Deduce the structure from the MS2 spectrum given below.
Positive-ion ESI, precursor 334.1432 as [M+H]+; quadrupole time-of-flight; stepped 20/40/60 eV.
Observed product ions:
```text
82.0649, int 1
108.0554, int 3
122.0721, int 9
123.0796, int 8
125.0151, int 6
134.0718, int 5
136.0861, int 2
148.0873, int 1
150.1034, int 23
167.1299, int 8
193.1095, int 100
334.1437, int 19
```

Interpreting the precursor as [M+H]+ gives M = 334.1432 - 1.0073, i.e. 333.1359 Da.
Candidates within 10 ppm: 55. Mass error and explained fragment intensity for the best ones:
C13H23N3O5S +0.2 ppm, 100%
C11H17F2N7O3 -0.5 ppm, 100%
C16H20ClN5O +0.9 ppm, 100%
C17H15N7O +6.4 ppm, 100%
In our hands C16H20ClN5O and C17H15N7O covered the product ions equally; we went with C16H20ClN5O (+0.9 ppm, RDBE 9).
Assigned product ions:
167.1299 C8H15N4+, loss of C8H6ClNO
150.1034 C8H12N3+, loss of C8H9ClN2O
134.0718 C7H8N3+, loss of C9H13ClN2O
125.0151 C7H6Cl+, loss of C9H15N5O; chlorobenzyl
122.0721 C6H8N3+, loss of C10H13ClN2O
108.0554 C5H6N3+, loss of C11H15ClN2O
Each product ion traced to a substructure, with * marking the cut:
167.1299 *N1CCC(c2nncn2C)CC1
150.1034 *CCC(CC*)c1nncn1C
125.0151 *Cc1ccccc1Cl
Conclusion: N-[(2-chlorophenyl)methyl]-4-(4-methyl-4H-1,2,4-triazol-3-yl)piperidine-1-carboxamide, C16H20ClN5O, Cn1cnnc1C1CCN(C(=O)NCc2ccccc2Cl)CC1.
Similar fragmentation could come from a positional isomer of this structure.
